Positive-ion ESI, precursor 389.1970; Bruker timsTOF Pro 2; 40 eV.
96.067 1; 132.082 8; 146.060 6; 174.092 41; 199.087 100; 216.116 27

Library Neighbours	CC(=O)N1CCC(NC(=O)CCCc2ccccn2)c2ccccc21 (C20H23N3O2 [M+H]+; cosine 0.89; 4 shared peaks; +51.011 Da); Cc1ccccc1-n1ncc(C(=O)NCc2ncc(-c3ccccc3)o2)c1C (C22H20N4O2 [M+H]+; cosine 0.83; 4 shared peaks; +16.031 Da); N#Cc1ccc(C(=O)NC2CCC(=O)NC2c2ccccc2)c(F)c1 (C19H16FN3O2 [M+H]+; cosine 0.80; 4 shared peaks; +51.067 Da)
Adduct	[M+H]+
Neutral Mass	388.1899
Formula	C23H24N4O2
Precursor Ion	C23H25N4O2+
Smiles	Cc1ccc(-n2nc(C(=O)NC(C)c3ccc4c(c3)CCC(=O)N4)cc2C)cc1
